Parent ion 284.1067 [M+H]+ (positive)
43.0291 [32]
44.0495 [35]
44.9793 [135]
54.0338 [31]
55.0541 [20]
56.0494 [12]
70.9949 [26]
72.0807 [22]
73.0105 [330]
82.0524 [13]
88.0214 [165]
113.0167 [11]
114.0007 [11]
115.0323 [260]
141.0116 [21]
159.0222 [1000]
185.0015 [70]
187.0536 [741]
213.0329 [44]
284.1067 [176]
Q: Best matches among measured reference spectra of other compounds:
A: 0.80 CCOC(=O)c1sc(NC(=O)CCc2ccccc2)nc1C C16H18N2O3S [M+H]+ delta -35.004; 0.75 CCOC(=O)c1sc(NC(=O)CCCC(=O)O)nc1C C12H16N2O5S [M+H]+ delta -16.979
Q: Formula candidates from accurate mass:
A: C20H13NO (-1.0 ppm), C12H17N3O3S (+1.3 ppm), C10H19F2N3S2 (+2.0 ppm), C11H19ClFNO4 (+2.7 ppm), C10H19FNO5P (+3.3 ppm); 15 CHNOPSFCl formulas within 5 ppm
Q: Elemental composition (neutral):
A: C12H17N3O3S
Q: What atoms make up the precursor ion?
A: C12H18N3O3S+
Q: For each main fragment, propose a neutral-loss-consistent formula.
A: 213.0329 C8H9N2O3S+, 187.0536 C7H11N2O2S+, 185.0015 C6H5N2O3S+, 159.0222 C5H7N2O2S+, 115.0323 C4H7N2S+, 54.0338 C3H4N+, 44.0495 C2H6N+, 43.0291 CH3N2+
Q: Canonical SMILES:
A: CCOC(=O)c1sc(NC(=O)NCC2CC2)nc1C
Q: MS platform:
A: Orbitrap ID-X, MSn scans merged into one pseudo-MS2
Q: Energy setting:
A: merged NCE 15/20/30/40/60
